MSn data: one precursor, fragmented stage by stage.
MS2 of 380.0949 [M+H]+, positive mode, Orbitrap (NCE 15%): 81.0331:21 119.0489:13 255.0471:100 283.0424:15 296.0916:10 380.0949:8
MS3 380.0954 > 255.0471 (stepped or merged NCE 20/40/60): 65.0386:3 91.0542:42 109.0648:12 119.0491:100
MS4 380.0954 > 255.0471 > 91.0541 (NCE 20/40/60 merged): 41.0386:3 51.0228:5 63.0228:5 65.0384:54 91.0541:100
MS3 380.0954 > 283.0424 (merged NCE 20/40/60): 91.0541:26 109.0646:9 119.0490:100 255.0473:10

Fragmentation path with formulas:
C21H18NO4S+ -(C6H7NO2)-> C15H11O2S+ -(C8H4O2S)-> C7H7+
C21H18NO4S+ -(C5H7NO)-> C16H11O3S+
Question: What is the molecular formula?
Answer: C21H17NO4S
Question: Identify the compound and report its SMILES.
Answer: Cc1ccc(C(O)=C2C(=O)C(=O)N(Cc3ccco3)C2c2cccs2)cc1
